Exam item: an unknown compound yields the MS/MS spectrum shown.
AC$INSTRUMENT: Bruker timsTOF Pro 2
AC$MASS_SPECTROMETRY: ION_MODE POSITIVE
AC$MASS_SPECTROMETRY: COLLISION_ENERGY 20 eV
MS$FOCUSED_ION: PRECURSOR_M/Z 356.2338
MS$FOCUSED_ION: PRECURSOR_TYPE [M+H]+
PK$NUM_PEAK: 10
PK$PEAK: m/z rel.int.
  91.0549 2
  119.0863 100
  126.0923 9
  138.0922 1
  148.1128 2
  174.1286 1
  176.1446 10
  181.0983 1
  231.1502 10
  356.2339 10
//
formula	C21H29N3O2
groups	urea, benzene ring
smiles	CCc1ccc(CN(C(=O)NCc2c(CC)noc2CC)C2CC2)cc1
